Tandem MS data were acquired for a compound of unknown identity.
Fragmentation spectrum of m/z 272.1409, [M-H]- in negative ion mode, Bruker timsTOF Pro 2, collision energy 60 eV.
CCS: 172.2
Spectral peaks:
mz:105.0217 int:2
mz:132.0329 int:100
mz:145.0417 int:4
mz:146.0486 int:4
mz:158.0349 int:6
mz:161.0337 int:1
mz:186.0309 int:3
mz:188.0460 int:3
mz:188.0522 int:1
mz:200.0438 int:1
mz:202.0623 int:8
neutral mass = 273.1477
precursor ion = C15H18N3O2-
fragments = 202.0623 C10H8N3O2-, 158.0349 C8H4N3O-, 132.0329 C7H4N2O-
formula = C15H19N3O2
rdbe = 8
smiles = C1CCCCCN(C(=O)c2ccc3[nH]c(=O)[nH]c3c2)C1
name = 5-(azocane-1-carbonyl)-2,3-dihydro-1H-1,3-benzodiazol-2-one
